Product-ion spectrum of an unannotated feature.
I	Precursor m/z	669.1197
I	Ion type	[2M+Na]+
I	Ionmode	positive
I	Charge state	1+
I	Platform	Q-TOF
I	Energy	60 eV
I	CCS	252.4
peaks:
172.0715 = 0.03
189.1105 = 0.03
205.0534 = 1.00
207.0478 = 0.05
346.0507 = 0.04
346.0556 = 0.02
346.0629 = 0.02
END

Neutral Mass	323.0650
Formula	C15H17NO3S2
Smiles	CCc1ccc(CNC(=O)CS(=O)c2ccc(O)cc2)s1
